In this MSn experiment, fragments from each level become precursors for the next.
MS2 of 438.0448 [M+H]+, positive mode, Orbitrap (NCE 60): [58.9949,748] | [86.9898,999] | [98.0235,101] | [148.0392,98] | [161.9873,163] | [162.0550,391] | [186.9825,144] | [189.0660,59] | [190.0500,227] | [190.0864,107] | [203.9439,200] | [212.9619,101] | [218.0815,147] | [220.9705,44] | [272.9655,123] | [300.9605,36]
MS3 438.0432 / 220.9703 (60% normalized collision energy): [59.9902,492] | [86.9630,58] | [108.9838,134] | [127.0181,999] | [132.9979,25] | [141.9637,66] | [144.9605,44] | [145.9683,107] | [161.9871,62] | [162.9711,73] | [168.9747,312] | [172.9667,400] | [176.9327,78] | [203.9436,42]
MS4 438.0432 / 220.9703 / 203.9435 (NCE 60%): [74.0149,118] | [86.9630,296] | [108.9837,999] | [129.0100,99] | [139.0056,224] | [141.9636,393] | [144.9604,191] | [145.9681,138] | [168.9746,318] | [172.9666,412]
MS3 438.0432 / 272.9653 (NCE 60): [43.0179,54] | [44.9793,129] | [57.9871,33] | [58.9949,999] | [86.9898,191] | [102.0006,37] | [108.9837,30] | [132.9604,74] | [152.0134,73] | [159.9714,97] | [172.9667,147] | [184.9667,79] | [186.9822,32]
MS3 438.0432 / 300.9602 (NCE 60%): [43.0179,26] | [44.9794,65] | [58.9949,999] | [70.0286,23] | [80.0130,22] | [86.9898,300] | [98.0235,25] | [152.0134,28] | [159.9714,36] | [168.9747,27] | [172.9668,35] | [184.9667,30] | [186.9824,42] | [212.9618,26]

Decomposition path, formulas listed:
C19H18Cl2N3O3S+, minus C12H11NO3 gives C7H7Cl2N2S+, minus H3N gives C7H4Cl2NS+
C19H18Cl2N3O3S+, minus C9H11NO2 gives C10H7Cl2N2OS+
C19H18Cl2N3O3S+, minus C8H11NO gives C11H7Cl2N2O2S+
1. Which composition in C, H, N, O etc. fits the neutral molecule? C19H17Cl2N3O3S
2. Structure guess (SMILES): c1cc(OCC)ccc1NC(=O)C1CC(=O)N=C(Nc2ccc(Cl)c(Cl)c2)S1
